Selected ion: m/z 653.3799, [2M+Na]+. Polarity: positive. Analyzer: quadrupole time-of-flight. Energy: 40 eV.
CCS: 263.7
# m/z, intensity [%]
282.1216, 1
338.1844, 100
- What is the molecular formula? C18H25N3O2
- Assign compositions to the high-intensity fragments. 338.1844 C18H25N3NaO2+
- SMILES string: COc1ccccc1CCNC(=O)c1cc(C)n(C(C)(C)C)n1
